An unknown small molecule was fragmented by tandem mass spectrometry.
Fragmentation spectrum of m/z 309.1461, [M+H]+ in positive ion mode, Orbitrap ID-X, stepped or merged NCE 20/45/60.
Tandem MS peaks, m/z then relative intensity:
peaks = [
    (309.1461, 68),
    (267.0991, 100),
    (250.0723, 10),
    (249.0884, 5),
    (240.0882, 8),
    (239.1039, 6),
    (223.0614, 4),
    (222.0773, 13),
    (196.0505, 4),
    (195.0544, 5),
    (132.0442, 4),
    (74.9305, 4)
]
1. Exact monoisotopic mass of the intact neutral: 308.1386
2. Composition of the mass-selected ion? C16H17N6O+
3. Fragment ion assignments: 267.0991 C13H11N6O+, 250.0723 C13H8N5O+, 222.0773 C12H8N5+
4. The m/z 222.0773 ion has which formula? C12H8N5+
5. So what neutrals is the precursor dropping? C3H6 (propene) to 267.0991
6. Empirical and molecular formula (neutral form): C16H16N6O
7. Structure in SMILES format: CC(C)n1nc(-c2cc3cc(O)ccc3[nH]2)c2c(N)ncnc21
